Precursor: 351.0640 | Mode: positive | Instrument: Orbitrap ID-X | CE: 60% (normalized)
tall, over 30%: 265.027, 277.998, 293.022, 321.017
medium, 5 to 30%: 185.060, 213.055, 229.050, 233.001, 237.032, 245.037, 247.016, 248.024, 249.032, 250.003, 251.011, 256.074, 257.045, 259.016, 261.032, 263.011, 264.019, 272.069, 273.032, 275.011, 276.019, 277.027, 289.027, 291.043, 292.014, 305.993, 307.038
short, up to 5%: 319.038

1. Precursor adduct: [M+H]+
2. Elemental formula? C17H15ClO6
3. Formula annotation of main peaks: 321.017 C15H10ClO6+; 293.022 C14H10ClO5+; 277.998 C13H7ClO5+; 265.027 C13H10ClO4+; 250.003 C12H7ClO4+
4. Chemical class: Benzofurans
5. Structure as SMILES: COC1=CC(=O)C=C(C)C12Oc1c(Cl)c(OC)cc(OC)c1C2=O
6. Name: Dehydrogriseofulvin
7. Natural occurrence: Penicillium concentricum
